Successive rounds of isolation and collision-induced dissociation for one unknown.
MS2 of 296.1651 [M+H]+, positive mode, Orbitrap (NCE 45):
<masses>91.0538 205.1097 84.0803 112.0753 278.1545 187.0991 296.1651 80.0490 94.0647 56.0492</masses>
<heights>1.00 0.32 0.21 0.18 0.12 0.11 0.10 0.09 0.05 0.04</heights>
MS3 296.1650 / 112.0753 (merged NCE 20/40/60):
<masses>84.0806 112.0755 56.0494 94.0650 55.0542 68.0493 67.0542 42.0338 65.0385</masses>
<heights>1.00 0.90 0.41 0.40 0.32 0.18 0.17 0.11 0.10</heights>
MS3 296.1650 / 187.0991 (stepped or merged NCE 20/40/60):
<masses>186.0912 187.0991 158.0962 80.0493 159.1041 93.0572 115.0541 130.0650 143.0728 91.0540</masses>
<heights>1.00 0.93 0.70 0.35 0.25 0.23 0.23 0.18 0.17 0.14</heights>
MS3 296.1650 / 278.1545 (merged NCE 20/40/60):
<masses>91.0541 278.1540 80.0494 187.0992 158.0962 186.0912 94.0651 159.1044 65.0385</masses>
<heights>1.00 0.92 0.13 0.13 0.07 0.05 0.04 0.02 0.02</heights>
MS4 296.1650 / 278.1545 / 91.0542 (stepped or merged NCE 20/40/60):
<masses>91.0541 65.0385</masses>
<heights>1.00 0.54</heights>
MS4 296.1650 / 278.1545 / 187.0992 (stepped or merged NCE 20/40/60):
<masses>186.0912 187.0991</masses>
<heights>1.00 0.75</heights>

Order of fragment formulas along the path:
C19H22NO2+, minus C13H12O gives C6H10NO+
C19H22NO2+, minus C7H9O gives C12H13NO+
C19H22NO2+, minus H2O gives C19H20NO+, minus C12H13NO gives C7H7+
C19H22NO2+, minus H2O gives C19H20NO+, minus C7H7 gives C12H13NO+
Q: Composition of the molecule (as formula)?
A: C19H21NO2
Q: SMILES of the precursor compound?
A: O=C(c1ccc(OCc2ccccc2)cc1)C1CCNCC1
